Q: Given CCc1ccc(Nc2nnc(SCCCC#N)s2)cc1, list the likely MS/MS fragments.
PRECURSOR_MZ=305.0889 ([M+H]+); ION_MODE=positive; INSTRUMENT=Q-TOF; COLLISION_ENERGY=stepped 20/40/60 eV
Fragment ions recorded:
peak_mz = 77.038; 106.065; 120.081; 131.061; 147.092; 238.047; 305.090
I = 0.09; 0.09; 0.11; 0.19; 0.12; 0.11; 1.00
assignment = C6H5+; C7H8N+; C8H10N+; -; -; C10H12N3S2+; C14H17N4S2+
Ion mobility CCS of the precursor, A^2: 171.4
